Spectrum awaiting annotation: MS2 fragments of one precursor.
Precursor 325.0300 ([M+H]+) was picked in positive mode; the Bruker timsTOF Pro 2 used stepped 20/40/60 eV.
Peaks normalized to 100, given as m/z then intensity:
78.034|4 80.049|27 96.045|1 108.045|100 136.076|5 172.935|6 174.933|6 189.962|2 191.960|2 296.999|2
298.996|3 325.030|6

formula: C12H13BrN4O2
groups: amide; pyridine; pyrazole; aryl bromide
smiles: CCOc1ncccc1CNC(=O)c1[nH]ncc1Br
name: 4-bromo-N-[(2-ethoxypyridin-3-yl)methyl]-1H-pyrazole-5-carboxamide
